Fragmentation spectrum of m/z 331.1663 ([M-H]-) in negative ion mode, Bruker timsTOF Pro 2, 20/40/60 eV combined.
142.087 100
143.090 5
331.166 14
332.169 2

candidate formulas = C18H24N2O4 (-0.1 ppm), C15H25FN2O5 (-3.5 ppm), C18H27ClF2O (+5.2 ppm), C14H20N8O2 (+8.0 ppm); 36 CHNOPSFCl formulas within 10 ppm
formula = C18H24N2O4
fragments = 142.087 C7H12NO2-
smiles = O=C(O)CC1CCCN(C(=O)NCc2cccc3c2CCOC3)C1
name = 2-(1-{[(3,4-dihydro-1H-2-benzopyran-5-yl)methyl]carbamoyl}piperidin-3-yl)acetic acid
